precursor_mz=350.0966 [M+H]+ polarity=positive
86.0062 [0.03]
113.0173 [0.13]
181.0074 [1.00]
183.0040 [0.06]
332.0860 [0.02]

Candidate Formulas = C19H15N3O2S (+2.4 ppm), C24H12FNO (-2.8 ppm), C10H15N5O9 (+6.7 ppm), C24H15NS (-9.2 ppm); 99 CHNOPSFCl formulas within 10 ppm
Formula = C19H15N3O2S
Fragments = 181.0074 C7H5N2O2S+, 113.0173 C4H5N2S+
Smiles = c1cccc(-c2ccccc2NC(=O)c2cnc3n(c2=O)CCS3)c1
Instrument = Bruker timsTOF Pro 2
Collision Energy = 40 eV
Ccs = 179.0
